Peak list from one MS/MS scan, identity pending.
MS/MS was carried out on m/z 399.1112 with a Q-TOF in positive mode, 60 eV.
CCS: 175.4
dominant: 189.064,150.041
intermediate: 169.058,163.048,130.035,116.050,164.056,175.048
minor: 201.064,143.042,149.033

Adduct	[M+H]+
Formula	C17H17F3N4O2S
Smiles	N#Cc1cccc(CS(=O)(=O)NCC2CCc3nc(C(F)(F)F)cn3C2)c1
